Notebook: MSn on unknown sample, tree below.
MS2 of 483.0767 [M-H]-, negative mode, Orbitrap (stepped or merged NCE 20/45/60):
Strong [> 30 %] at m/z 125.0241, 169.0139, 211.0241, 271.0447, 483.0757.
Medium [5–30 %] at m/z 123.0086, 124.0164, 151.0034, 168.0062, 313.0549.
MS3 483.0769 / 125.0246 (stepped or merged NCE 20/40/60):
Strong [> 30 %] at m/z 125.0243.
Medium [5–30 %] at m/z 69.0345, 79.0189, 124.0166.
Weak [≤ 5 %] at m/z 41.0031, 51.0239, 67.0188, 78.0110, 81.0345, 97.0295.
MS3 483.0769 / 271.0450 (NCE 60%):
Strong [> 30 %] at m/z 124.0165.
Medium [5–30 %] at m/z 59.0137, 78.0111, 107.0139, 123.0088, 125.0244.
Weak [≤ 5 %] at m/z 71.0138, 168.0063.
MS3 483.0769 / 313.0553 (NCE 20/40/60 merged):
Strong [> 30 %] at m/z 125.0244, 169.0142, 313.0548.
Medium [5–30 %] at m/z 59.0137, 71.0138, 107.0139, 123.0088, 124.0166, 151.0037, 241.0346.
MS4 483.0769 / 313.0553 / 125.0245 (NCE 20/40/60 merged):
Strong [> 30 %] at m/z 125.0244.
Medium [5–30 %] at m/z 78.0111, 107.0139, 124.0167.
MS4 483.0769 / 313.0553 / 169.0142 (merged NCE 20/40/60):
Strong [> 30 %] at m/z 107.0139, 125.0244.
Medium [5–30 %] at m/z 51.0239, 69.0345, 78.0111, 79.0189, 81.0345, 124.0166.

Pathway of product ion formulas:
C20H19O14-, minus C14H14O11 gives C6H5O3-
C20H19O14-, minus C9H8O6 gives C11H11O8-
C20H19O14-, minus C7H6O5 gives C13H13O9-, minus C7H8O6 gives C6H5O3-
C20H19O14-, minus C7H6O5 gives C13H13O9-, minus C6H8O4 gives C7H5O5-
Identify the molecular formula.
C20H20O14
Q: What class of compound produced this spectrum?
Tannins
Predicted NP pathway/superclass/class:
Shikimates and Phenylpropanoids; Phenolic acids (C6-C1); Gallotannins
Structure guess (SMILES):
O=C(OCC1OC(OC(=O)c2cc(O)c(O)c(O)c2)C(O)C(O)C1O)c1cc(O)c(O)c(O)c1
